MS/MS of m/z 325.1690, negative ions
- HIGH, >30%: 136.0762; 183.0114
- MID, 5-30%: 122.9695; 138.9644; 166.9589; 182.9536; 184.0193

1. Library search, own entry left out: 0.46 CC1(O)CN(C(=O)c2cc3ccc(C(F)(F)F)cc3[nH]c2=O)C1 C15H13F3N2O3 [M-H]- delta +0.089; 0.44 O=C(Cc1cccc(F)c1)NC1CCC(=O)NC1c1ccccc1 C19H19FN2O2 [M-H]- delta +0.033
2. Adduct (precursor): [M+Cl]-
3. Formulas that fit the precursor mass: C17H26N2O2 (+0.6 ppm), C10H26N8S (-1.8 ppm), C14H27FN2O3 (-3.4 ppm), C12H27ClN6 (+3.5 ppm)
4. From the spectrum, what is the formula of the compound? C17H26N2O2
5. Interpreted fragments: 136.0762 C8H10NO-
6. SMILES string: C(C(=O)Nc1cc(CC)ccc1O)C(C)C1CCCNC1
7. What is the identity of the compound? N-(5-ethyl-2-hydroxyphenyl)-3-(piperidin-3-yl)butanamide
8. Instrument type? Orbitrap ID-X
9. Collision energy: 60% (normalized)
